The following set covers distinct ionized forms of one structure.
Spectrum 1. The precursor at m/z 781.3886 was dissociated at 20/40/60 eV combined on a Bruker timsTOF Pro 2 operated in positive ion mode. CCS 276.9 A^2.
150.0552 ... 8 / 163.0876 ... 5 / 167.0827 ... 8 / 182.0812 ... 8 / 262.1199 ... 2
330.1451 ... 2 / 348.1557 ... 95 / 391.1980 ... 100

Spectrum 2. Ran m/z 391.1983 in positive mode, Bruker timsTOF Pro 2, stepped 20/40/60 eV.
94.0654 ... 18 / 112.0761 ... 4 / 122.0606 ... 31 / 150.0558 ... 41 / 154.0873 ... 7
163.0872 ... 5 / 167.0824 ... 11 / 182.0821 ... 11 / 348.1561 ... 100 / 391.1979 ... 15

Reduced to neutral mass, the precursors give 390.1907 from 781.3886 as [2M+H]+; 390.1910 from 391.1983 as [M+H]+.
1. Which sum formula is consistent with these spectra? C19H26N4O5
2. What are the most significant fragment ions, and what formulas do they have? from the [M+H]+ precursor, 348.1561 C17H22N3O5+; 167.0824 C8H11N2O2+; 150.0558 C8H8NO2+; 122.0606 C7H8NO+; 94.0654 C6H8N+
3. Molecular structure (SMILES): CN1CC(C(=O)N2CC(O)(CNC(=O)c3oc(C4CC4)nc3C)C2)CCC1=O
